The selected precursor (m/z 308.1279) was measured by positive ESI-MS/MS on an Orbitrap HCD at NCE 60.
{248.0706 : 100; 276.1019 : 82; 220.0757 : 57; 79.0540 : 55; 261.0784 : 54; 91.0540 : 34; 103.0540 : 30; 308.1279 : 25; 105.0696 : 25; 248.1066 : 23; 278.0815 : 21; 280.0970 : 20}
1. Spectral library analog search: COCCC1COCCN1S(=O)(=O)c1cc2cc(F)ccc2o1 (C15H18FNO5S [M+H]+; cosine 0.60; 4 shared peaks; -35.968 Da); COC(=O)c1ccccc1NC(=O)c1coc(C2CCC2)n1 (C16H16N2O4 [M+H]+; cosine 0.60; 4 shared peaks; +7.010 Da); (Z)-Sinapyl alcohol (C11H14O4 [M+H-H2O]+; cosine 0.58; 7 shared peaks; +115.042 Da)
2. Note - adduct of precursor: [M+H]+
3. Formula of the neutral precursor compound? C19H17NO3
4. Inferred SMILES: CCc1ccc(-n2cc(C(=O)OC)c3ccccc3c2=O)cc1
